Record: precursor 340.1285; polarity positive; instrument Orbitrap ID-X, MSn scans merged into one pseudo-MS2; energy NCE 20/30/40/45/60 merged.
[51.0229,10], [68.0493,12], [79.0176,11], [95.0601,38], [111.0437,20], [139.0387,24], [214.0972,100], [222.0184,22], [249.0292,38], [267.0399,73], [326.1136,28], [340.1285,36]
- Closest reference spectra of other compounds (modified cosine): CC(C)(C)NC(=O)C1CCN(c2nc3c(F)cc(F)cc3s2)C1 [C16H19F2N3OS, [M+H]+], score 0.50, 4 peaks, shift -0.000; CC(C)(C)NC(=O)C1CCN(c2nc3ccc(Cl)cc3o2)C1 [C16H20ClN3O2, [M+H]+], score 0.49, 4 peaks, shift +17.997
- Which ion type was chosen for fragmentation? [M+H]+
- Which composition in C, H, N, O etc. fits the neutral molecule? C18H17N3O4
- Parent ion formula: C18H18N3O4+
- Main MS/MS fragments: 267.0399 C14H7N2O4+; 249.0292 C14H5N2O3+; 214.0972 C12H12N3O+
- Structure, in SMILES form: COC(=O)c1ccc(Cn2nc(C3CC3)n(-c3ccccc3)c2=O)o1
